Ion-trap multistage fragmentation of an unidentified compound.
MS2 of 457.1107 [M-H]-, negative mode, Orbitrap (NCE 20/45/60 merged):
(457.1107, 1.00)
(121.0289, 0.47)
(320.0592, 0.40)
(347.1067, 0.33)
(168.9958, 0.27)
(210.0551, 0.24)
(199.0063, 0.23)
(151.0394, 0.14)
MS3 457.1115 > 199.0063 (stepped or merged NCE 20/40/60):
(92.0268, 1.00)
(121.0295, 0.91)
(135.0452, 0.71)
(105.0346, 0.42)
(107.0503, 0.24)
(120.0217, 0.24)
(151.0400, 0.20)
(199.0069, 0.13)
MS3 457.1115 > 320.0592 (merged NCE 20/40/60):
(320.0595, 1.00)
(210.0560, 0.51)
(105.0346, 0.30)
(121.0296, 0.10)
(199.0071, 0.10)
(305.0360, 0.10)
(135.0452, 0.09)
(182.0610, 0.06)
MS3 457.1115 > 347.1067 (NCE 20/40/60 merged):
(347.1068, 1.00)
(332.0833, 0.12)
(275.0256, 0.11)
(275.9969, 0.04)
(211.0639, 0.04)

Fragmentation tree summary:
C19H25N2O7S2- -(C11H18N2O3S)-> C8H7O4S-
C19H25N2O7S2- -(C4H11NO2S)-> C15H14NO5S-
Composition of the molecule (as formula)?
C19H26N2O7S2
Elucidated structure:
CCN(CC)S(=O)(=O)c1ccc(OC)c(NS(=O)(=O)c2cc(OC)ccc2OC)c1
